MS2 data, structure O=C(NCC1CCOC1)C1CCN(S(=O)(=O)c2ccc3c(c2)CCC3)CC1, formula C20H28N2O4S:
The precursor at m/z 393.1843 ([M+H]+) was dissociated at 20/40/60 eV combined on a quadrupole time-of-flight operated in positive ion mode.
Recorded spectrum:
intense (above 30% of base peak):
393.1862 [C20H29N2O4S+]	117.0708 [C9H9+]	181.0328 [C9H9O2S+]
moderate (5-30%):
264.1065 [C14H18NO2S+]	292.1014 [C15H18NO3S+]	210.0591 [C10H12NO2S+]	115.0551 [C9H7+]	145.0770 [C9H9N2+]
faint (below 5%):
91.0554 [C7H7+]	82.0663 [C5H8N+]
Ion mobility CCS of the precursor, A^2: 194.6
